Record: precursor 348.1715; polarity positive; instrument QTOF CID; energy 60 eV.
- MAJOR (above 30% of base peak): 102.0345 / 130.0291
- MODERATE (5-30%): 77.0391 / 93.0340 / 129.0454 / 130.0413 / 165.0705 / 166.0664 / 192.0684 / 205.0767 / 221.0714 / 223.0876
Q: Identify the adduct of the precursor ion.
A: [M+H]+
Q: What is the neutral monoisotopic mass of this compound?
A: 347.1634
Q: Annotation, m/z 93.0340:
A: C6H5O+
Q: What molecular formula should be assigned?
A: C21H21N3O2
Q: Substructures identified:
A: amide; benzene ring
Q: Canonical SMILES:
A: O=C(NCC1CCCC1)c1nn(-c2ccccc2)c(=O)c2ccccc12
